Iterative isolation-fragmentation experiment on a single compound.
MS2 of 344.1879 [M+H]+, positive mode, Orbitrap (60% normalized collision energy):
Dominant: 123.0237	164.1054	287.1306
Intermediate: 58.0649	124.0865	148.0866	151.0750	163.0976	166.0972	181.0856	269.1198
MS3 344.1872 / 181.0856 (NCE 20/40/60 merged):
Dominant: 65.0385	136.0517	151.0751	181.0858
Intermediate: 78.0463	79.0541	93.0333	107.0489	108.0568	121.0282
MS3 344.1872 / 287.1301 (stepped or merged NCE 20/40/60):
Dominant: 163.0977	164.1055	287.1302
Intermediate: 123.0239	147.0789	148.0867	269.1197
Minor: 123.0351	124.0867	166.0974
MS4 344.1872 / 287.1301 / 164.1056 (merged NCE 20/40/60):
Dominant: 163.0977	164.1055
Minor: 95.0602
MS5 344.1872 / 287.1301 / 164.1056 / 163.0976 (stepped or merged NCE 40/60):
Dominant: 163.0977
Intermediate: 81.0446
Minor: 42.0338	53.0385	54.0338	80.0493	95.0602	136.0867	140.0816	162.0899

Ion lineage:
C18H23FN5O+, minus C3H7N gives C15H16FN4O+, minus C7H4FO gives C8H12N4+, minus H gives C8H11N4+
What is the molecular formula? C18H22FN5O
Proposed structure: Cc1nc(N2CCN(C)CC2)nc(C)c1NC(=O)c1cccc(F)c1
Name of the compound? N-[4,6-dimethyl-2-(4-methylpiperazin-1-yl)pyrimidin-5-yl]-3-fluorobenzamide
